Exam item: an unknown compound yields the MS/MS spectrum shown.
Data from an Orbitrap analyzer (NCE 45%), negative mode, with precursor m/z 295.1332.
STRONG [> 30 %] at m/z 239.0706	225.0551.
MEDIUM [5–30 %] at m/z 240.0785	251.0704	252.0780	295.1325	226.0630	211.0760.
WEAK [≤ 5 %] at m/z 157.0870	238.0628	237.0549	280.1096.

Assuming [M-H]-, subtracting the adduct gives 295.1332 + 1.0073 = 296.1405 Da for the neutral.
The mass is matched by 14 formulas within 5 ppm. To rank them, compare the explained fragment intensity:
C19H20O3 -2.6 ppm, 98%
C17H22F2S -1.9 ppm, 95%
C9H18F2N6O3 -1.2 ppm, 89%
C11H22ClFN4O2 -3.6 ppm, 85%
C10H22FN4O3P -3.0 ppm, 82%
The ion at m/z 211.0760 discriminates the candidates: C19H20O3 gives C14H11O2-, while C17H22F2S offers no subformula.
Best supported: C19H20O3, mass error -2.6 ppm, RDBE 10.
Product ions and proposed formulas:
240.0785 C15H12O3-, loss of C4H7
239.0706 C15H11O3-, loss of butene (C4H8)
226.0630 C14H10O3-, loss of C5H9
225.0551 C14H9O3-, loss of C5H10
211.0760 C14H11O2-, loss of C5H8O
Likely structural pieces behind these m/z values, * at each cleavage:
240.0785 *Cc1c(O)cc2oc3cc(C)cc(O)c3c2c1C
239.0706 *Cc1c(O)cc2oc3cc(C)cc(O)c3c2c1C
226.0630 *c1c(O)cc2oc3cc(C)cc(O)c3c2c1C
225.0551 *c1c(O)cc2oc3cc(C)cc(O)c3c2c1C
To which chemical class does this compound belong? Benzofurans / Dibenzofurans
We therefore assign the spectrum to CC(C)=CCc1c(O)cc2oc3cc(C)cc(O)c3c2c1C, a compound of formula C19H20O3.
